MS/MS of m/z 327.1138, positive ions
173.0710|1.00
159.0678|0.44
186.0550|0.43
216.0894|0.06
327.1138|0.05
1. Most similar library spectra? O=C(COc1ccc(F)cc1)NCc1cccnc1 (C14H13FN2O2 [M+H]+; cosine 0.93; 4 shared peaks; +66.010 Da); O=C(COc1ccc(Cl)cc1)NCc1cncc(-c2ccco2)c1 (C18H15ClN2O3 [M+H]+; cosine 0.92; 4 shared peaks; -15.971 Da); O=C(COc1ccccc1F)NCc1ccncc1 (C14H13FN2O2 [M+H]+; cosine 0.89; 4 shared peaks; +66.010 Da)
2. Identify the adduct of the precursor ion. [M+H]+
3. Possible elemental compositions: C18H15FN2O3 (-0.5 ppm), C14H19F4O2P (+2.0 ppm), C20H19ClO2 (-2.6 ppm); 33 CHNOPSFCl formulas within 5 ppm
4. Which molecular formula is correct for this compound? C18H15FN2O3
5. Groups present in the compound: amide; benzene ring; pyridine; furan; aryl fluoride
6. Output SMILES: O(CC(=O)NCc1ccnc(-c2ccco2)c1)c1ccc(F)cc1
7. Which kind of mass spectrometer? Orbitrap ID-X
8. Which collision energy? NCE 45%
